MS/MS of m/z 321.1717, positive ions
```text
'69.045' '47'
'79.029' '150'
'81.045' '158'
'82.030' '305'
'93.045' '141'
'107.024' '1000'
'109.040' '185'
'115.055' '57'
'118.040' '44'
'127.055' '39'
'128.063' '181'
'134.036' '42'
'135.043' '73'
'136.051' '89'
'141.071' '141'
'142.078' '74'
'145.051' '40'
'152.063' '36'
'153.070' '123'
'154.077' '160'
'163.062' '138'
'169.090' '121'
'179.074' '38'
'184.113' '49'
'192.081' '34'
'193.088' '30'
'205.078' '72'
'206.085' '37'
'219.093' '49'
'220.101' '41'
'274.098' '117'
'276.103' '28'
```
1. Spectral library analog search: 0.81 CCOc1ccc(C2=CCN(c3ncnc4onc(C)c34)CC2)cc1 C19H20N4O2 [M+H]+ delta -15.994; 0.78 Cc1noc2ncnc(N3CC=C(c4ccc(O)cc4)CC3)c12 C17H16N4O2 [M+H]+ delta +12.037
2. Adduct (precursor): [M+H]+
3. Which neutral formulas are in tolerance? C16H29FOS2 (+0.1 ppm), C19H20N4O (+2.2 ppm), C15H25FO6 (+2.8 ppm), C8H22F2N6O5 (+7.7 ppm), C16H24N4OS (-8.3 ppm); 30 CHNOPSFCl formulas within 10 ppm
4. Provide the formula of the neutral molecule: C19H20N4O
5. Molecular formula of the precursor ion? C19H21N4O+
6. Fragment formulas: 163.062 C7H7N4O+, 154.077 C12H10+, 153.070 C12H9+, 141.071 C11H9+, 128.063 C10H8+
7. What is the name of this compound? 4-(4-ethylphenyl)-1-{3-methyl-[1,2]oxazolo[5,4-d]pyrimidin-4-yl}-1,2,3,6-tetrahydropyridine
8. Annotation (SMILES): CCc1ccc(C2=CCN(c3ncnc4onc(C)c34)CC2)cc1
9. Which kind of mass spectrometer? Bruker timsTOF Pro 2
10. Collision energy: 60 eV
11. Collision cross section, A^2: 184.8
